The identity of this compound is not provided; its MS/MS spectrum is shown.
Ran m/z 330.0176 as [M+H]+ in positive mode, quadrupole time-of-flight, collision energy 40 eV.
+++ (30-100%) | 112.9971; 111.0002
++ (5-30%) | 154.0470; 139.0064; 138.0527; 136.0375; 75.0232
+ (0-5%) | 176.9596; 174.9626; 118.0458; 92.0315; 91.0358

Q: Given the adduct [M+H]+, what is the neutral mass? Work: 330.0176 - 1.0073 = 329.0103 Da.
Formula: C11H11ClF3NO3S, +0.9 ppm, RDBE 5 (one of 93 candidates at 10 ppm).
Interpreting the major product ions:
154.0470 C5H7F3NO+, loss of C6H5ClO2S
138.0527 C5H7F3N+, loss of C6H5ClO3S
136.0375 C5H5F3N+, loss of C6H7ClO3S
75.0232 C6H3+, loss of C5H9ClF3NO3S
Conclusion: 1-(3-chlorobenzenesulfonyl)-3-(trifluoromethyl)pyrrolidin-3-ol, C11H11ClF3NO3S, O=S(=O)(c1cccc(Cl)c1)N1CCC(O)(C(F)(F)F)C1.
